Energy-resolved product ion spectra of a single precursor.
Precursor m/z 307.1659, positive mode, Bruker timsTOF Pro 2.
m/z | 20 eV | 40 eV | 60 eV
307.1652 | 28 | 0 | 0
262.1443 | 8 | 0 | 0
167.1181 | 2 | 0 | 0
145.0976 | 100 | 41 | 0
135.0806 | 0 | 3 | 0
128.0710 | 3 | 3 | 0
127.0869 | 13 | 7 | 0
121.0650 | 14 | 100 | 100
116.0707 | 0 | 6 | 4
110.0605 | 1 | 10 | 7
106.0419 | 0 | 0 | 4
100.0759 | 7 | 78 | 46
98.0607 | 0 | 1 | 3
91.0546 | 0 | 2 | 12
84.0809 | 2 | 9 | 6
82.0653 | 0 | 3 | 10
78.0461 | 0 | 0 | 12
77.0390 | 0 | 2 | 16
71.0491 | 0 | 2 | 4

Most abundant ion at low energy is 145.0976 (C6H13N2O2+); at high energy it is 121.0650 (C8H9O+).
What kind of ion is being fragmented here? [M+H]+. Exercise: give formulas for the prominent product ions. 145.0976 C6H13N2O2+; 127.0869 C6H11N2O+; 121.0650 C8H9O+; 100.0759 C5H10NO+; 91.0546 C7H7+; 82.0653 C5H8N+; 78.0461 C6H6+; 77.0390 C6H5+. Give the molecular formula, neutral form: C16H22N2O4. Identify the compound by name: 3-hydroxy-1-[3-(4-methoxyphenyl)propanoyl]piperidine-3-carboxamide. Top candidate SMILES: COc1ccc(CCC(=O)N2CCCC(O)(C(N)=O)C2)cc1.
